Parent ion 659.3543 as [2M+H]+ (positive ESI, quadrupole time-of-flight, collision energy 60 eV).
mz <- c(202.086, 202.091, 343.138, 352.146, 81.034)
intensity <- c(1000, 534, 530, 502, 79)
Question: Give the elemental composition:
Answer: C18H23N3O3
Question: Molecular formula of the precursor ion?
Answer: C36H47N6O6+
Question: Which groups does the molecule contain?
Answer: amide, lactam, furan
Question: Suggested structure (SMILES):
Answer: C(=O)(NC1CCCCNC1=O)c1cc(C)n(Cc2ccco2)c1C
